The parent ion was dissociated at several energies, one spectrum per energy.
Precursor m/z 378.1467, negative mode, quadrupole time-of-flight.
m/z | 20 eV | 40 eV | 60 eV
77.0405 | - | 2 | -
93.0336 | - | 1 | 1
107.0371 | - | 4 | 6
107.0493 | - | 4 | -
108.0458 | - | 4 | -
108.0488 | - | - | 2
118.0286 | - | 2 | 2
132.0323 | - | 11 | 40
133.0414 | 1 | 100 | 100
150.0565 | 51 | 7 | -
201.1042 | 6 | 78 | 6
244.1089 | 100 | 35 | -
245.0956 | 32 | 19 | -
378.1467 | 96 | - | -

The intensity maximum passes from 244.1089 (C13H14N3O2-) at low energy to 133.0414 (C7H5N2O-) at high energy.
Precursor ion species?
[M-H]-
Which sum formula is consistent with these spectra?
C21H21N3O4
Structure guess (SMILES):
NC(=O)C(OC(=O)C1CCN(c2nc3ccccc3o2)CC1)c1ccccc1
Which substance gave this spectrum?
carbamoyl(phenyl)methyl 1-(1,3-benzoxazol-2-yl)piperidine-4-carboxylate
